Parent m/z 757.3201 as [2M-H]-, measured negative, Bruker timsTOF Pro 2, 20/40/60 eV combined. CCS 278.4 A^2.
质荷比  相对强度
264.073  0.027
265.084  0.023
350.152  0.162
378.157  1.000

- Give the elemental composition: C20H21N5O3
- Does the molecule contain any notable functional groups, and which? amide; benzene ring
- Which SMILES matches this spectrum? Cc1nnnn1-c1cccc(NC(=O)c2cccc(OCC3CCCO3)c2)c1
